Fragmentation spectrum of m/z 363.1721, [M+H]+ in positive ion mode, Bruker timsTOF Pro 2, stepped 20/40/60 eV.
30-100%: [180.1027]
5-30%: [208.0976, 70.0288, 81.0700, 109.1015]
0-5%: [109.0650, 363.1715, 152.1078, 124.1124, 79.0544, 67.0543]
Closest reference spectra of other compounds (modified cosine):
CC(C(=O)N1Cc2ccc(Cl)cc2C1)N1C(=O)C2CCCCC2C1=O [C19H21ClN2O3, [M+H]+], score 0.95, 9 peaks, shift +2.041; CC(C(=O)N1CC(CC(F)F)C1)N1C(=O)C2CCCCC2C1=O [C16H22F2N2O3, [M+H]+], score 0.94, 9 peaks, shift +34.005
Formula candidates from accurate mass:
C19H23FN2O4 (+1.8 ppm), C11H27FN4O6S (+3.6 ppm), C11H22N8O6 (-3.9 ppm), C14H21F3N6O2 (-8.2 ppm), C9H27ClN8O3S (+9.1 ppm); 76 CHNOPSFCl formulas within 10 ppm
Chemical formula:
C19H23FN2O4
For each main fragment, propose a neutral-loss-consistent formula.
109.0650 C7H9O+; 81.0700 C6H9+; 70.0288 C3H4NO+
Compound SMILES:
CCOc1cc(F)ccc1NC(=O)C(C)N1C(=O)C2CCCCC2C1=O
